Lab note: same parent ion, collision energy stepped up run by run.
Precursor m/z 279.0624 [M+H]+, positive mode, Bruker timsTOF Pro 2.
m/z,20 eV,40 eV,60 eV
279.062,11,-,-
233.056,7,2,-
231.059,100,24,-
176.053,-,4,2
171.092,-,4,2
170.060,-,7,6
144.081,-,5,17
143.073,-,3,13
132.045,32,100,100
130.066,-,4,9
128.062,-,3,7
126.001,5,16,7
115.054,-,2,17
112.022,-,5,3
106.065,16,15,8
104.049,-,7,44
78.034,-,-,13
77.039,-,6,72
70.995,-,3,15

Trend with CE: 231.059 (C12H11N2OS+) dominant early, 132.045 (C8H6NO+) dominant late.
What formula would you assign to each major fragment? 231.059 C12H11N2OS+; 132.045 C8H6NO+; 126.001 C5H4NOS+; 106.065 C7H8N+; 104.049 C7H6N+; 77.039 C6H5+
Which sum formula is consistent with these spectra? C13H14N2OS2
Putative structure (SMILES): CSCc1ccccc1NC(=O)c1scnc1C
Can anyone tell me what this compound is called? 4-methyl-N-{2-[(methylsulfanyl)methyl]phenyl}-1,3-thiazole-5-carboxamide
